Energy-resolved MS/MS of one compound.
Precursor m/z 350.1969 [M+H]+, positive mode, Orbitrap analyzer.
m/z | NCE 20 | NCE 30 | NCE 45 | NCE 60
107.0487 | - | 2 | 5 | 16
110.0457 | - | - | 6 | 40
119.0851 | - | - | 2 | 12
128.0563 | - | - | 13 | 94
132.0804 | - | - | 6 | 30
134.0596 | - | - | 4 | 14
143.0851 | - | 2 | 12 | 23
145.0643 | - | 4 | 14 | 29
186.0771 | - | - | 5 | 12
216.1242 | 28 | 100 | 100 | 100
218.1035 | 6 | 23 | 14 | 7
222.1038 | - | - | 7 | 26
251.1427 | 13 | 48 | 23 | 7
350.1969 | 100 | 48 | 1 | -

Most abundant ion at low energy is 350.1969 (C20H24N5O+); at high energy it is 216.1242 (C11H14N5+).
Q: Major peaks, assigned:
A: 251.1427 C18H19O+; 218.1035 C10H12N5O+; 216.1242 C11H14N5+; 186.0771 C9H8N5+; 145.0643 C10H9O+; 143.0851 C11H11+; 132.0804 C9H10N+; 119.0851 C9H11+
Q: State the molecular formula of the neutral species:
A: C20H23N5O
Q: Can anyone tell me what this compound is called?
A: 5-(4-ethylphenyl)-7-(2-methoxyphenyl)-4,5,6,7-tetrahydro[1,2,4]triazolo[1,5-a]pyrimidin-2-ylamine
Q: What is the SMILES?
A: CCc1ccc(C2CC(c3ccccc3OC)n3nc(N)nc3N2)cc1
